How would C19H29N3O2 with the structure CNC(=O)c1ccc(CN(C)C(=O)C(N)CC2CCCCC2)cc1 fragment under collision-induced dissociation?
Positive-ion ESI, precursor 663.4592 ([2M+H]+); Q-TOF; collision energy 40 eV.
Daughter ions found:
30-100% at m/z 126.128 / 179.119 / 332.234.
5-30% at m/z 148.077.
0-5% at m/z 273.198.
Ion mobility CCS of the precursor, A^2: 261.0
